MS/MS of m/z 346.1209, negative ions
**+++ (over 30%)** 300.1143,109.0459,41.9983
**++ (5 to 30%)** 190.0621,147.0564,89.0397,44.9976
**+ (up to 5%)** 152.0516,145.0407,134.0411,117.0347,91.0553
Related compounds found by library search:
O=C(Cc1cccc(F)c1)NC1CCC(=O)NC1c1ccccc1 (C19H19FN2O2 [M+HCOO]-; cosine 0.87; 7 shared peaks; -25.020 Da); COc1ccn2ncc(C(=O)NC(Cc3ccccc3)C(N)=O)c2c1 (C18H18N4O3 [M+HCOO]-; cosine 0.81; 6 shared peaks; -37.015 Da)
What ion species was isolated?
[M+HCOO]-
Formula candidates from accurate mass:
C16H16FN3O2 (+0.1 ppm), C13H17F2N3O3 (-3.7 ppm), C11H16F5N3O (+4.5 ppm); 16 CHNOPSFCl formulas within 5 ppm
Determine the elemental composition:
C16H16FN3O2
Annotated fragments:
300.1143 C16H15FN3O2-, 190.0621 C9H8N3O2-, 147.0564 C8H7N2O-, 109.0459 C7H6F-, 41.9983 CNO-
Which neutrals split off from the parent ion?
CH2O2 (formic acid from the adduct) to 300.1143
Characteristic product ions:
41.9983 = cyanate
Double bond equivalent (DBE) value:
10
Annotation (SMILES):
O=C(Cc1cccc(F)c1)NC1CCc2n[nH]c(=O)cc2C1
Instrument:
Orbitrap ID-X, MSn scans merged into one pseudo-MS2
Collision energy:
stepped or merged NCE 15/20/40/60
